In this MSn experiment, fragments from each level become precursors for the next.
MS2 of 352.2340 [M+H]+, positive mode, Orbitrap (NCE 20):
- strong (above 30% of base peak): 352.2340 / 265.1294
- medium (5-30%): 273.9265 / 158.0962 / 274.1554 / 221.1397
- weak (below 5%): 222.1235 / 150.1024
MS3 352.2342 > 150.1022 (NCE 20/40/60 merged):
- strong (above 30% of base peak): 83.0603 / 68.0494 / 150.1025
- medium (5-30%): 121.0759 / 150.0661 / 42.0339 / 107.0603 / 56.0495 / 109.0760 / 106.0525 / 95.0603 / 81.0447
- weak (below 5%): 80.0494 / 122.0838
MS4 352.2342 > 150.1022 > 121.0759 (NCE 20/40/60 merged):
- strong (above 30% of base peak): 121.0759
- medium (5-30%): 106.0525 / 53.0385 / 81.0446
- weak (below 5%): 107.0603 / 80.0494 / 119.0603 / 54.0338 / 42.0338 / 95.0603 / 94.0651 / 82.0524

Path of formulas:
C17H30N5O3+ -(C9H18N2O3)-> C8H12N3+ -(CH3N)-> C7H9N2+
FORMULA: C17H29N5O3
SMILES: COCC(=O)NC1CN(C(=O)N(C)CC(C)C)CC1c1nccn1C
